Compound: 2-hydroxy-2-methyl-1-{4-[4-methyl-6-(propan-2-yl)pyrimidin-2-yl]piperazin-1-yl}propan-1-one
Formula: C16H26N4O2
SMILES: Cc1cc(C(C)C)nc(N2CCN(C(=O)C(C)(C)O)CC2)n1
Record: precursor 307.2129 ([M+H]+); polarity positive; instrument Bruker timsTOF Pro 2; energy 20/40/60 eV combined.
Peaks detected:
# 30-100%
307.213 [C16H27N4O2+],178.135 [C10H16N3+],221.176 [C12H21N4+]
# 5-30%
162.103 [C9H12N3+],163.111,289.202 [C16H25N4O+],152.119 [C8H14N3+],204.150 [C12H18N3+]
CCS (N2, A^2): 178.3
